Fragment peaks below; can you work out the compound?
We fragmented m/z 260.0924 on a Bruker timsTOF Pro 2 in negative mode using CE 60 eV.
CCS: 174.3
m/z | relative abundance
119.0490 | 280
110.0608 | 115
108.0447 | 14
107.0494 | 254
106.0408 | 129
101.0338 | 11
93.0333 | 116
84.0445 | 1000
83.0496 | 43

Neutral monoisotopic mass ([M-H]-): 260.0924 + 1.0073 = 261.0997 Da
formula_candidates=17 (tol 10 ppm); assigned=C14H15NO4; error=-1.7 ppm; rdbe=8
Subformula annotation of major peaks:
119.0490 C8H7O-, loss of C6H7NO3
107.0494 C7H7O-, loss of C7H7NO3
106.0408 C7H6O-, loss of C7H8NO3
93.0333 C6H5O-, loss of C8H9NO3
84.0445 C4H6NO-, loss of C10H8O3
Structural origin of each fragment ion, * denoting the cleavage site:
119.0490 *COc1ccccc1C*
93.0333 *Oc1ccccc1*
84.0445 *NC(=O)C1(*)CC1
Compound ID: 1-[(3,4-dihydro-2H-1-benzopyran-3-yl)carbamoyl]cyclopropane-1-carboxylic acid; molecular formula C14H15NO4; SMILES O=C(O)C1(C(=O)NC2COc3ccccc3C2)CC1
